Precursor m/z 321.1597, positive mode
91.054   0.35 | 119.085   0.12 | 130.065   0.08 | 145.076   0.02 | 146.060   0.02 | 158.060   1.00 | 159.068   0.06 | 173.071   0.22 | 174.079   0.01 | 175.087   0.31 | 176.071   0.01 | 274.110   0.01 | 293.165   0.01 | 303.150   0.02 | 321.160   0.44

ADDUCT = [M+H]+
NEUTRAL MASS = 320.1525
FORMULA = C20H20N2O2
FRAGMENTS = 175.087 C10H11N2O+; 173.071 C10H9N2O+; 159.068 C10H9NO+; 158.060 C10H8NO+; 130.065 C9H8N+; 119.085 C9H11+; 91.054 C7H7+
SMILES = CCC(C(=O)NCc1ccc(-c2ccoc2)nc1)c1ccccc1
INSTRUMENT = Orbitrap ID-X
COLLISION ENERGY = NCE 45
